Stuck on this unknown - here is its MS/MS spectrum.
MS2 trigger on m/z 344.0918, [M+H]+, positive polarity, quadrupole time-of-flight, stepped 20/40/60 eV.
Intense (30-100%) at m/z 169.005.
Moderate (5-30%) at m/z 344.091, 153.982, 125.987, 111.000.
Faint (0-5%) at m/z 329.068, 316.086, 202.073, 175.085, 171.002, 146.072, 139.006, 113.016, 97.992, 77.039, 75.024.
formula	C16H14ClN5O2
smiles	O=C(Nc1ccc(-n2cnnn2)c(C)c1)c1cc(Cl)ccc1OC
name	5-chloro-2-methoxy-N-[3-methyl-4-(1H-1,2,3,4-tetrazol-1-yl)phenyl]benzamide
